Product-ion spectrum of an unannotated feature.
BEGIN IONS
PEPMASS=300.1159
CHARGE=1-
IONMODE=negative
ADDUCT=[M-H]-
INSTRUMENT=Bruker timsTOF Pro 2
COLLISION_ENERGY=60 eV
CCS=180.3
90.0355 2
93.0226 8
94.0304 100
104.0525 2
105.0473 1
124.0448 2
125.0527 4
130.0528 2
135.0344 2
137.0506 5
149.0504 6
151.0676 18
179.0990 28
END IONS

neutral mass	301.1227
precursor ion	C16H15FN3O2-
fragments	179.0990 C10H12FN2-; 151.0676 C8H8FN2-; 149.0504 C8H6FN2-; 137.0506 C7H6FN2-; 125.0527 C6H6FN2-
formula	C16H16FN3O2
rdbe	10
groups	amide; phenol; aniline nitrogen; benzene ring; pyridine; pyrrolidine; aryl fluoride
smiles	Oc1ccc(C(=O)Nc2cc(F)cc(N3CCCC3)c2)cn1
